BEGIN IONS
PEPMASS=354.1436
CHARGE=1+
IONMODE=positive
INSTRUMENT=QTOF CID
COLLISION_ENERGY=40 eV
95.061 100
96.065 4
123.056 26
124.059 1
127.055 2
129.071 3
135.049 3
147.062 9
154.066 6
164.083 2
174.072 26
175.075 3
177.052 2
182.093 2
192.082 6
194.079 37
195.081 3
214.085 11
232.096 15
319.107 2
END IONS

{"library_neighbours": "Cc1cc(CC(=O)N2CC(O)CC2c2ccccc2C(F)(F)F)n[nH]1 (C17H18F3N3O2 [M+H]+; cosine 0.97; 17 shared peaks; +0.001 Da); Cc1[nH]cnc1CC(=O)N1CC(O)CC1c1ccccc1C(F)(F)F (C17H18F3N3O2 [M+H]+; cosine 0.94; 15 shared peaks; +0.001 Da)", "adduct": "[M+H]+", "candidate_formulas": "C20H20FN3S (+0.4 ppm), C17H18F3N3O2 (+3.4 ppm), C11H23F4N3O3S (-9.4 ppm); 66 CHNOPSFCl formulas within 10 ppm", "formula": "C17H18F3N3O2", "fragments": "232.096 C11H13F3NO+; 214.085 C11H11F3N+; 192.082 C11H11FNO+", "smiles": "Cn1ccc(CC(=O)N2CC(O)CC2c2ccccc2C(F)(F)F)n1", "name": "1-{4-hydroxy-2-[2-(trifluoromethyl)phenyl]pyrrolidin-1-yl}-2-(1-methyl-1H-pyrazol-3-yl)ethan-1-one"}
